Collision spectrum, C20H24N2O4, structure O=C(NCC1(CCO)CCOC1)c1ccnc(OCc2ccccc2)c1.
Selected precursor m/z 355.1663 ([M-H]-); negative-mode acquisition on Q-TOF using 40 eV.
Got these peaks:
355.1650	10
353.1503	3
337.1560	18
325.1564	2
227.0828	8
219.0779	4
184.0766	54
182.0633	2
170.0827	5
154.0660	2
149.0359	35
142.0872	11
137.0360	2
93.0218	100
Ion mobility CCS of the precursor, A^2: 195.9
